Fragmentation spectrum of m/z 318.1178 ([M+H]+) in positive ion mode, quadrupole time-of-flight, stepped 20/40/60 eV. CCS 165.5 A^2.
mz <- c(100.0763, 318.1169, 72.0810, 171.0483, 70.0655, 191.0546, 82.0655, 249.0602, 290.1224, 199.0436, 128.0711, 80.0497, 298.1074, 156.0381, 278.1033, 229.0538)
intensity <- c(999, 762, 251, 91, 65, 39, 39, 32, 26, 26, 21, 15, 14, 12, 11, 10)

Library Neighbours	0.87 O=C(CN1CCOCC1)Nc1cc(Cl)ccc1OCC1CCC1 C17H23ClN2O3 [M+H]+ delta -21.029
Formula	C12H14F3N5O2
Groups	secondary amine, morpholine, pyrazole, trifluoromethyl
Smiles	CC1CNCC(c2nc(-c3cn(C)nc3C(F)(F)F)no2)O1
Name	(2R,6R)-2-methyl-6-{3-[1-methyl-3-(trifluoromethyl)-1H-pyrazol-4-yl]-1,2,4-oxadiazol-5-yl}morpholine
